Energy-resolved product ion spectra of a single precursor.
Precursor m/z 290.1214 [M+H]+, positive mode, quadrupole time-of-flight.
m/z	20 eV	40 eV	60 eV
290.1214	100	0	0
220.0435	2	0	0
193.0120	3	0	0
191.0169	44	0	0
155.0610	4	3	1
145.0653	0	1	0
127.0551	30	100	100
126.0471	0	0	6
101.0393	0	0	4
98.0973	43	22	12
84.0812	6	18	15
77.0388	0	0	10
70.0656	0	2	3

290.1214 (C16H20NO2S+) rules the low-energy spectrum, and 127.0551 (C10H7+) rules the high-energy one.
Fragments	191.0169 C10H7O2S+, 127.0551 C10H7+, 98.0973 C6H12N+, 84.0812 C5H10N+, 77.0388 C6H5+
Formula	C16H19NO2S
Smiles	CC1CCCN(S(=O)(=O)c2ccc3ccccc3c2)C1
Name	3-methyl-1-(naphthalene-2-sulfonyl)piperidine
